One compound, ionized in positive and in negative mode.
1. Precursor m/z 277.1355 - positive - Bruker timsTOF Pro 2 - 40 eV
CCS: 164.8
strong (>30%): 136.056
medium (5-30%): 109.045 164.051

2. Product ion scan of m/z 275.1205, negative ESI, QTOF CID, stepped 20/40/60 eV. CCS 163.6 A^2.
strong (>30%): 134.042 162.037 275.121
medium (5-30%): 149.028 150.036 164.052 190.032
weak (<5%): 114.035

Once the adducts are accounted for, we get 276.1282 from 277.1355 as [M+H]+; 276.1278 from 275.1205 as [M-H]-.
What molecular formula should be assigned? C15H17FN2O2
Which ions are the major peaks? from the [M-H]- precursor, 190.032 C10H5FNO2-, 164.052 C9H7FNO-, 162.037 C9H5FNO-, 149.028 C8H4FNO-, 134.042 C8H5FN-
Best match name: N-[(1S)-2,2-dimethylcyclopropyl]-2-(5-fluoro-2-oxo-2,3-dihydro-1H-indol-1-yl)acetamide
Output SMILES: CC1(C)CC1NC(=O)CN1C(=O)Cc2cc(F)ccc21
